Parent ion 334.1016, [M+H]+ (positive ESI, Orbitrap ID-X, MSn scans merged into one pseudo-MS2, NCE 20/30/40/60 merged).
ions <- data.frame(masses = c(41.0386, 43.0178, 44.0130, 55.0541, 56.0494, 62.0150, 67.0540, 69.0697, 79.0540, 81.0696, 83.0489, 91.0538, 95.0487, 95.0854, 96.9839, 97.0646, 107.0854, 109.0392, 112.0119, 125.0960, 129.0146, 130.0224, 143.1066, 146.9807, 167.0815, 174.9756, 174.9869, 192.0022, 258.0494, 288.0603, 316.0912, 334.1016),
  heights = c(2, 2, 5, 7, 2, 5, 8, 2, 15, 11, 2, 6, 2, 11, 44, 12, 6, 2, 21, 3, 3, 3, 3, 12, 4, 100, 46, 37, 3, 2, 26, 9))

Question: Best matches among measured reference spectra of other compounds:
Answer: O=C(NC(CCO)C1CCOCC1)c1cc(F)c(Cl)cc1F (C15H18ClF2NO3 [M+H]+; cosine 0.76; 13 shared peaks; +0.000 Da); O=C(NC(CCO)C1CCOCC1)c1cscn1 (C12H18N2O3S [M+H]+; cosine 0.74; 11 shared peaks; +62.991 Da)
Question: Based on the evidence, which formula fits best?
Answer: C15H18ClF2NO3
Question: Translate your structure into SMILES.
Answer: O=C(NC(CCO)C1CCOCC1)c1cc(F)c(F)cc1Cl
